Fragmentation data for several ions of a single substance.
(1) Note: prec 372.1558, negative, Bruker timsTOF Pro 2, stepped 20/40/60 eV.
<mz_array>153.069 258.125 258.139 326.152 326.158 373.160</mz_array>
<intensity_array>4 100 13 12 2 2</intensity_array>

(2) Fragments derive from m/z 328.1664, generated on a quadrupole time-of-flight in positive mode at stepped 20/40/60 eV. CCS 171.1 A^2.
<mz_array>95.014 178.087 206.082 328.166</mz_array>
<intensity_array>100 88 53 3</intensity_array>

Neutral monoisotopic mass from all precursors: 327.1576 from 372.1558 as [M+HCOO]-, 327.1591 from 328.1664 as [M+H]+.
Formula: C18H21N3O3
Fragments: from the [M+H]+ precursor, 206.082 C11H12NO3+; 178.087 C10H12NO2+; 95.014 C5H3O2+
Smiles: O=C(NCCc1cccnc1)C1CCCCN1C(=O)c1ccco1
Name: 1-(furan-2-carbonyl)-N-[2-(pyridin-3-yl)ethyl]piperidine-2-carboxamide
